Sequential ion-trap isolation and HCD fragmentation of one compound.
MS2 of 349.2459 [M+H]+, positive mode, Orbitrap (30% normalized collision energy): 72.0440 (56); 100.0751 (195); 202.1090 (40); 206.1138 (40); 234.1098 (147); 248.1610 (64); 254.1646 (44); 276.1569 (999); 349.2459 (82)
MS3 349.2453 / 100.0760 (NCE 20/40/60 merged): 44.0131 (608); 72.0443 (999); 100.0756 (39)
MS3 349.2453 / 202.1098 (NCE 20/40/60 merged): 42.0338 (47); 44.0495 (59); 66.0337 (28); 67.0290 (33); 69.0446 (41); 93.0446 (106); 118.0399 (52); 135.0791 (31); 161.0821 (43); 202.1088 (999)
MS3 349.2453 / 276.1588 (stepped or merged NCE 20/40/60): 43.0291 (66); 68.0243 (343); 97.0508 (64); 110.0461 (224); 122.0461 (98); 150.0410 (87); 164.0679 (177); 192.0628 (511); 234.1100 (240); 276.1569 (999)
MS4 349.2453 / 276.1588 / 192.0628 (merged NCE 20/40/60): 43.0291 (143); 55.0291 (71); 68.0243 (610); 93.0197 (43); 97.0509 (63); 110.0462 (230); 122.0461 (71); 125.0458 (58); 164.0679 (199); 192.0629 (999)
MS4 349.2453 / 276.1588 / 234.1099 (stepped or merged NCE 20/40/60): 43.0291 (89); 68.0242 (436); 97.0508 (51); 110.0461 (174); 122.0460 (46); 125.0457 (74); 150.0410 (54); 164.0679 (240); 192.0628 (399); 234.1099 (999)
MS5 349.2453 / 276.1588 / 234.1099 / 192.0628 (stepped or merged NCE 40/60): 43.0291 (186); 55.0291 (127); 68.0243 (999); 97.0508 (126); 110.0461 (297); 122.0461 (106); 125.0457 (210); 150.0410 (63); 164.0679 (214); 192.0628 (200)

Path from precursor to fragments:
C16H29N8O+, minus C11H19N7 gives C5H10NO+
C16H29N8O+, minus C6H17N3O gives C10H12N5+
C16H29N8O+, minus C4H11N gives C12H18N7O+, minus C3H6 gives C9H12N7O+, minus C3H6 gives C6H6N7O+
FORMULA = C16H28N8O
SMILES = C(C)N(CC)C(=O)CN(C#N)c1nc(NC(C)C)nc(NC(C)C)n1
